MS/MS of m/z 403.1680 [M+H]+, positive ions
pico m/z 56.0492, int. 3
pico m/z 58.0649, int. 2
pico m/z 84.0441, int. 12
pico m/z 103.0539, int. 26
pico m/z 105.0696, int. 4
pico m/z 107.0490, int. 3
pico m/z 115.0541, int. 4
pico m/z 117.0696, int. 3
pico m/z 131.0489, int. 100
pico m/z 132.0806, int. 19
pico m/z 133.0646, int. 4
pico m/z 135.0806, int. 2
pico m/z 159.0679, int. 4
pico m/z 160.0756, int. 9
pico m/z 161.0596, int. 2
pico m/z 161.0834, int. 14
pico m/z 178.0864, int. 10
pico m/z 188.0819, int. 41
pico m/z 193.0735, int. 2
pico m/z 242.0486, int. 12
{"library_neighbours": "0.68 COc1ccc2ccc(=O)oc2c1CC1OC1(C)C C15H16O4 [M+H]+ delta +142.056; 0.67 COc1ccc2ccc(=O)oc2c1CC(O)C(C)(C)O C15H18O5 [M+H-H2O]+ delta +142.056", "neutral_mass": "402.1613", "formula": "C21H26N2O4S", "fragments": "161.0834 C10H11NO+, 160.0756 C10H10NO+, 159.0679 C10H9NO+, 132.0806 C9H10N+, 131.0489 C9H7O+, 105.0696 C8H9+, 103.0539 C8H7+, 84.0441 C4H6NO+", "rdbe": "10", "groups": "lactam; sulfonamide; benzene ring", "smiles": "c1(CC)ccc(OCCCNS(=O)(=O)c2ccc(C3CNC(=O)C3)cc2)cc1", "instrument": "Orbitrap ID-X", "collision_energy": "60% (normalized)"}
